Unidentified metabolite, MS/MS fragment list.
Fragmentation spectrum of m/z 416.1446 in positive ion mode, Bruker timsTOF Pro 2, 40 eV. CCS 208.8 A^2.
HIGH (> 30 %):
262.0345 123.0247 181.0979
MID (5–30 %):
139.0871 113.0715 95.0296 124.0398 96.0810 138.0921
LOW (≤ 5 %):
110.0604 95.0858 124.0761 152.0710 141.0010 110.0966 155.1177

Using [M+H]+, the arithmetic 416.1446 - 1.0073 gives 415.1373 Da for M.
Mass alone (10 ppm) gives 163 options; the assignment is C21H22FN3O3S, error +1.8 ppm, RDBE 12.
Subformula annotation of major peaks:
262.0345 C13H9FNO2S+, loss of C8H14N2O
139.0871 C7H11N2O+, loss of C14H12FNO2S
123.0247 C7H4FO+, loss of C14H19N3O2S
110.0604 C6H8NO+, loss of C15H15FN2O2S
96.0810 C6H10N+, loss of C15H13FN2O3S
95.0858 C7H11+, loss of C14H12FN3O3S
95.0296 C6H4F+, loss of C15H19N3O3S
Substructures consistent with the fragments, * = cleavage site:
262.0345 *C(=O)c1sc(NC(=O)c2cccc(F)c2)cc1C
123.0247 *C(=O)c1cccc(F)c1
95.0296 *c1cccc(F)c1
Spectrum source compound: Cc1cc(NC(=O)c2cccc(F)c2)sc1C(=O)N1CCC2(CC1)CNC(=O)C2, C21H22FN3O3S.
